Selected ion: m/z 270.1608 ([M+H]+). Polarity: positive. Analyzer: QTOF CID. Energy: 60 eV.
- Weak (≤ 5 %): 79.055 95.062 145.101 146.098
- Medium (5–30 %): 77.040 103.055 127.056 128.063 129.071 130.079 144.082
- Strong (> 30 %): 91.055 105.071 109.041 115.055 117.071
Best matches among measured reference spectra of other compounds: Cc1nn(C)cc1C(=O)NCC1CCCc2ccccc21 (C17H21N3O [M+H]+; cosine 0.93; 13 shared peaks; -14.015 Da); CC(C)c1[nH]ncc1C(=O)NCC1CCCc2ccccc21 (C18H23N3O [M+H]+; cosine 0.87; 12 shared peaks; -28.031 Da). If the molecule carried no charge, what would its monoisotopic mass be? 269.1528. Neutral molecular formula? C16H19N3O. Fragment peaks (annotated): 117.071 C9H9+, 115.055 C9H7+, 91.055 C7H7+. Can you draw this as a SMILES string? CC1C(c2ccccc2)CCN1C(=O)c1ccnn1C.
